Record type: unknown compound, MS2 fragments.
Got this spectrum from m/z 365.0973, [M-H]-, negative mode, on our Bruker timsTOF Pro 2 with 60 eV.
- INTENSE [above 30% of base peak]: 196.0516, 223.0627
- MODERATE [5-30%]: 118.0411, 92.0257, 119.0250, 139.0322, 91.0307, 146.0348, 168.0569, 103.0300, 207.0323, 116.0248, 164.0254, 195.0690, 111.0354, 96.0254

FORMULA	C15H13F3N6O2
GROUPS	tertiary amine, pyridine, pyrrolidine, trifluoromethyl
SMILES	c1cccc(-c2noc(C3(C(F)(F)F)CCN(Cc4cnon4)C3)n2)n1
